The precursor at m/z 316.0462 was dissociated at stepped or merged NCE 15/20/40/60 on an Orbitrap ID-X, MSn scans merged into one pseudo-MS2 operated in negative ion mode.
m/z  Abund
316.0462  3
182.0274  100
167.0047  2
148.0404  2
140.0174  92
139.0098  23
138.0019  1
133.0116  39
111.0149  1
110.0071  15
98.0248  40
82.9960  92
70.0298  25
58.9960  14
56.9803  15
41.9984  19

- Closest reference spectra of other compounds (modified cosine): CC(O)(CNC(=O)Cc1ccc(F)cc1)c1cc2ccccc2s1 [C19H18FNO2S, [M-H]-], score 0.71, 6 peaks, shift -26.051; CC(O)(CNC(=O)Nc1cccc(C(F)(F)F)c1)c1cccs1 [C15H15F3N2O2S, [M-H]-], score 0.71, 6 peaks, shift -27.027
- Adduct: [M-H]-
- Neutral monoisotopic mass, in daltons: 317.0544
- Neutral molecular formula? C16H15NO2S2
- Which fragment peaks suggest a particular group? 41.9984 = cyanate
- Double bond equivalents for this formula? 10
- Identity: N-[2-(1-benzothiophen-2-yl)-2-hydroxypropyl]thiophene-3-carboxamide
- SMILES: CC(O)(CNC(=O)c1ccsc1)c1cc2ccccc2s1
